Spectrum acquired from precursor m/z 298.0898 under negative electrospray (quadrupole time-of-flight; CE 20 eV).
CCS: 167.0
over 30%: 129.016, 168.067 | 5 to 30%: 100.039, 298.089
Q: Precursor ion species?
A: [M-H]-
Q: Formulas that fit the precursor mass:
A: C14H15F2NO4 (+0.5 ppm), C15H11F2N5 (-3.9 ppm), C9H15F6NO3 (+4.9 ppm); 38 CHNOPSFCl formulas within 10 ppm
Q: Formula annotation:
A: C14H15F2NO4
Q: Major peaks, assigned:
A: 168.067 C8H10NO3-; 129.016 C6H3F2O-; 100.039 C4H6NO2-
Q: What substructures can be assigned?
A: carboxylic acid, amide, benzene ring, aryl fluoride
Q: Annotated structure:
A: c1c(F)ccc(OCCCC(=O)NC2(C(=O)O)CC2)c1F
